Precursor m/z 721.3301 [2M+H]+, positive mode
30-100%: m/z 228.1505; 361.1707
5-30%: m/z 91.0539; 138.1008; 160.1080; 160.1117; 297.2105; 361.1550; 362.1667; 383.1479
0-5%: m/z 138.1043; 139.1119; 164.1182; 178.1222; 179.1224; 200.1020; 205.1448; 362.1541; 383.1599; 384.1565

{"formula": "C18H24N4O2S", "fragments": "205.1448 C11H17N4+; 164.1182 C9H14N3+; 138.1008 C7H12N3+; 91.0539 C7H7+", "smiles": "C1CC(c2nnc3n2CCCCC3)N(S(=O)(=O)Cc2ccccc2)C1", "instrument": "Bruker timsTOF Pro 2", "collision_energy": "60 eV", "ccs": "258.2"}
